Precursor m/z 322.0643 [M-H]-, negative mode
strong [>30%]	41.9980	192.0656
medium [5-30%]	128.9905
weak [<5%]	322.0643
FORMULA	C16H15ClFNO3
FRAGMENTS	192.0656 C10H10NO3-; 128.9905 C6H3ClF-; 41.9980 CNO-
DIAGNOSTIC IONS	41.9980 = cyanate
SMILES	O=C(NCC1(O)CCCc2occc21)c1c(F)cccc1Cl
INSTRUMENT	Orbitrap ID-X
COLLISION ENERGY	NCE 20%
